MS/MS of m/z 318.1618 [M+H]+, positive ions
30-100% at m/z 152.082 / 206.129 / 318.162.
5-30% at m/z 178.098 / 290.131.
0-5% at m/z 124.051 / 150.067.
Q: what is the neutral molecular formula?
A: C17H20FN3O2
Q: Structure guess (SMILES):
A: CCOc1nccnc1N1CCC(Oc2ccc(F)cc2)CC1
Q: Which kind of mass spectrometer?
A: Bruker timsTOF Pro 2
Q: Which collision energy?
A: 20 eV
Q: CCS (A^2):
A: 177.9
